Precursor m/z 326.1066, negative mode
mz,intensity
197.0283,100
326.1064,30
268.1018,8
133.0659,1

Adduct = [M-H]-
Formula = C15H21NO5S
Fragments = 268.1018 C13H18NO3S-; 197.0283 C9H9O3S-
Smiles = CCC(C)N(CC(=O)O)S(=O)(=O)c1ccc2c(c1)CC(C)O2
Instrument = Bruker timsTOF Pro 2
Collision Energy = 20 eV
Ccs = 182.8
